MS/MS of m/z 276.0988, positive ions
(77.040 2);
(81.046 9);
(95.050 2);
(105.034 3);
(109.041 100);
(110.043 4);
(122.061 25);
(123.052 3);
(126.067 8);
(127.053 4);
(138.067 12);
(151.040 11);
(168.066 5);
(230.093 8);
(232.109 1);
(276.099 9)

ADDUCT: [M+H]+
NEUTRAL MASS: 275.0906
CANDIDATE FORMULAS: C8H16F3N3O2S (0.0 ppm), C11H18NO5P (-2.7 ppm), C13H13N3O4 (+3.3 ppm), C8H19F2N3OS2 (-8.1 ppm), C14H14FN3S (+8.3 ppm); 29 CHNOPSFCl formulas within 10 ppm
FORMULA: C13H13N3O4
RDBE: 9
SMILES: Cc1ncc(C(=O)N2CCc3occc3C2C(=O)O)[nH]1
NAME: 5-(2-methyl-1H-imidazole-4-carbonyl)-4H,5H,6H,7H-furo[3,2-c]pyridine-4-carboxylic acid
INSTRUMENT: Bruker timsTOF Pro 2
COLLISION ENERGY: stepped 20/40/60 eV
CCS: 162.6
